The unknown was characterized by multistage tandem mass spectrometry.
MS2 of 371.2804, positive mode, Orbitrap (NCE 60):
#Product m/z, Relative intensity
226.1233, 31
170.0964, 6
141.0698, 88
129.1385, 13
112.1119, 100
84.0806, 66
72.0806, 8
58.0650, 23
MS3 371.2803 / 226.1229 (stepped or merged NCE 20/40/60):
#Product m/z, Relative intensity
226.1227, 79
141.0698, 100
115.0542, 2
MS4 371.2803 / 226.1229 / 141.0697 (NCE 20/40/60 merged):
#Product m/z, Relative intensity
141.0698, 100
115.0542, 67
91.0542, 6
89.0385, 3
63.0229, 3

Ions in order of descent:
C22H35N4O+, minus C7H19N3 gives C15H16NO+, minus C4H7NO gives C11H9+
{"adduct": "[M+H]+", "formula": "C22H34N4O", "smiles": "NCCCNCCCCNCCCNC(=O)Cc1cccc2ccccc12", "name": "Naspm"}
